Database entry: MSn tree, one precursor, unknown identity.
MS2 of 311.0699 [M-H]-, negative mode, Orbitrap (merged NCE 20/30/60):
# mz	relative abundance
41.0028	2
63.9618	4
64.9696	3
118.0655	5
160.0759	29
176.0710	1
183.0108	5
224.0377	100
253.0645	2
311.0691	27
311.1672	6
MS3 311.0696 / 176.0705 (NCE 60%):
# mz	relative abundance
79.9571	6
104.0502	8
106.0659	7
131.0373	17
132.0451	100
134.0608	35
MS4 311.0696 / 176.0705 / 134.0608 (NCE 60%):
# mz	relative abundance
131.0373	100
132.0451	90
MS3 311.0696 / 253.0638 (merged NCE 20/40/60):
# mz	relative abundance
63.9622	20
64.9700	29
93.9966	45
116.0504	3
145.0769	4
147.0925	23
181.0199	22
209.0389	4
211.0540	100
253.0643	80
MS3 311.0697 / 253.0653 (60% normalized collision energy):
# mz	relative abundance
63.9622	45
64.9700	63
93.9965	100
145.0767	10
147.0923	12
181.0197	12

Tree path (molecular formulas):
C13H15N2O5S-, minus C2H2O2 gives C11H13N2O3S-
C13H15N2O5S-, minus C2H2O2 gives C11H13N2O3S-
{"formula": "C13H16N2O5S", "smiles": "CC(=O)N1CCc2ccc(S(=O)(=O)N(C)CC(=O)O)cc21"}
